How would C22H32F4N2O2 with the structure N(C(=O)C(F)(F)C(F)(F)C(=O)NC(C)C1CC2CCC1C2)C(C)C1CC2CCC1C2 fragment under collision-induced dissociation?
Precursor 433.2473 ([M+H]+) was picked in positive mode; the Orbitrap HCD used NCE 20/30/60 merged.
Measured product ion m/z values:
#MZ | Rel. Int.
81.0695 | 100
123.1165 | 80
433.2478 | 29
67.0539 | 29
311.1377 | 26
189.0280 | 15
79.0538 | 7
